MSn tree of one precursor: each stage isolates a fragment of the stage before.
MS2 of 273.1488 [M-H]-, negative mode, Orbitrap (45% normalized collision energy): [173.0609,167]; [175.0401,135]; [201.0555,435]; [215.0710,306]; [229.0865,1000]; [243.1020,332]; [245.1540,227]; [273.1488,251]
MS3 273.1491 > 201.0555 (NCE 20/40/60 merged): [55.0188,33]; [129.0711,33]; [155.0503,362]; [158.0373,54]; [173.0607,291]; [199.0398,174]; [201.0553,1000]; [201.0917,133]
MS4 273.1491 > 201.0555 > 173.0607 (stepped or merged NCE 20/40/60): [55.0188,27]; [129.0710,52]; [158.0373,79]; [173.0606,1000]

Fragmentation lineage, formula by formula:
C17H21O3- -(C5H12)-> C12H9O3- -(CO)-> C11H9O2-
1. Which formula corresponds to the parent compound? C17H22O3
2. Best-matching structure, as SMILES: CCC(C)C=C(C)C=Cc1cc(O)c(C)c(O)c1C=O
